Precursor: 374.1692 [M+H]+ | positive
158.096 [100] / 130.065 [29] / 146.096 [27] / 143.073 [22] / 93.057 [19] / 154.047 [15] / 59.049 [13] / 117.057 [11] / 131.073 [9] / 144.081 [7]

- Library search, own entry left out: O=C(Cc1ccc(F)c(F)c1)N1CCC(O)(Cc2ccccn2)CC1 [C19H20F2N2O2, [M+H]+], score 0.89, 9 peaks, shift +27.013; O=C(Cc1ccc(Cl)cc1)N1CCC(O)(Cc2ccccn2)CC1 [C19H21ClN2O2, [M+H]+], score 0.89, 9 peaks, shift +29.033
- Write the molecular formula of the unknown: C17H22F3N3O3
- What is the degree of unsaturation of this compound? 7
- Molecular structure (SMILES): CC(C)(NC(=O)C(F)(F)F)C(=O)N1CCC(O)(Cc2ccccn2)CC1
- MS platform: Orbitrap ID-X
- Collision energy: NCE 60%
